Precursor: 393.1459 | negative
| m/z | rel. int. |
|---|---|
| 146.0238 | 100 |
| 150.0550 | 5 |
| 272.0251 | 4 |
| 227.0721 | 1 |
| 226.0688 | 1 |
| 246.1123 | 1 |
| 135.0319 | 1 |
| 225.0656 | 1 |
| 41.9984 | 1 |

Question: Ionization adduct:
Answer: [M-H]-
Question: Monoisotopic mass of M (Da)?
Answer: 394.1529
Question: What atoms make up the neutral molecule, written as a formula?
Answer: C22H22N2O5
Question: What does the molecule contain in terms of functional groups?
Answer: ester, amide, imide, methoxy, benzene ring
Question: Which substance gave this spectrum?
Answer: methyl 4-{[6-(1,3-dioxo-1,3-dihydro-2H-isoindol-2-yl)hexanoyl]amino}benzoate
Question: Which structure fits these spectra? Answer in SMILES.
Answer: c1(C(=O)OC)ccc(NC(=O)CCCCCN2C(=O)c3ccccc3C2=O)cc1
Question: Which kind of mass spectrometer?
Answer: Orbitrap ID-X
Question: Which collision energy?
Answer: 45% (normalized)
